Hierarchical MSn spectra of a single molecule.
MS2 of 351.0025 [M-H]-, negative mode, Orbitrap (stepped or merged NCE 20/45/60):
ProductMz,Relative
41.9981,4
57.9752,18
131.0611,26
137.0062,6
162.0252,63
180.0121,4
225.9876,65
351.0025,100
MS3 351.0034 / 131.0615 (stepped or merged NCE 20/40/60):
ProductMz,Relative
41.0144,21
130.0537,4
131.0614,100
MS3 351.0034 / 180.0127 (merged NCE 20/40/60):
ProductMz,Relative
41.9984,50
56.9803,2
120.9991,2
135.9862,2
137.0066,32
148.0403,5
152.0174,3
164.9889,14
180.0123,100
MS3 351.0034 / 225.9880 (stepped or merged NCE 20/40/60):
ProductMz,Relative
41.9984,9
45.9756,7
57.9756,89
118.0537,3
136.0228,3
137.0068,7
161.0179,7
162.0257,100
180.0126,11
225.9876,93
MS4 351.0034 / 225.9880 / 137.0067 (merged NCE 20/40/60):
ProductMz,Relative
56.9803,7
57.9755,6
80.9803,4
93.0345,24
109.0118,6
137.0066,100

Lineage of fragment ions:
C15H12ClN2O2S2-, minus C7H5ClO2S2 gives C8H7N2-
C15H12ClN2O2S2-, minus C7H6ClNS gives C8H6NO2S-
C15H12ClN2O2S2-, minus C7H6Cl gives C8H6N2O2S2-, minus CHN2OS gives C7H5OS-
Molecular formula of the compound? C15H13ClN2O2S2
Inferred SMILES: c12ccc(C)cc1NC(SCc1ccccc1Cl)=NS2(=O)=O
